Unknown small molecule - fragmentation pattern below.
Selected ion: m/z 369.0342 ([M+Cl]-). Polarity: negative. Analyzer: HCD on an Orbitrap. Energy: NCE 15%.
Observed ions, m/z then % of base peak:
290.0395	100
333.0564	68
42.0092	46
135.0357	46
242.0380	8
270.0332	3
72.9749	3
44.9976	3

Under [M+Cl]-, neutral M equals 369.0342 - 34.9694 = 334.0648 Da.
Tolerance 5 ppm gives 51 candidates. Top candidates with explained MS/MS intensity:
C13H11FN6O2S -0.1 ppm, 100%
C14H15N4O2PS -1.6 ppm, 100%
C10H9F3N6O4 +3.2 ppm, 99%
Fragment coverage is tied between C13H11FN6O2S and C14H15N4O2PS; the assignment is C13H11FN6O2S (-0.1 ppm, RDBE 11).
Main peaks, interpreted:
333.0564 C13H10FN6O2S-, loss of hydrogen chloride (ClH)
72.9749 C2HOS-, loss of C11H10ClFN6O
Proposed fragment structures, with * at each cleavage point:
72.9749 *SCC(*)=O
Correct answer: Cc1cc(NC(=O)CSc2nnnn2-c2ccccc2F)no1 with formula C13H11FN6O2S
